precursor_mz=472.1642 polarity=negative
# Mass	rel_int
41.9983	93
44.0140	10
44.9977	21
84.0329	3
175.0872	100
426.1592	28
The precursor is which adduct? [M+HCOO]-. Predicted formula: C23H26ClN3O3. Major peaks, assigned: 426.1592 C23H25ClN3O3-; 175.0872 C10H11N2O-; 41.9983 CNO-. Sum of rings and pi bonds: 12. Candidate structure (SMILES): O=C1NCCN(C(=O)NCC2(c3cccc(Cl)c3)CCOCC2)C1c1ccccc1. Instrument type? Orbitrap ID-X, MSn scans merged into one pseudo-MS2. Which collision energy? merged NCE 15/20/40/60.
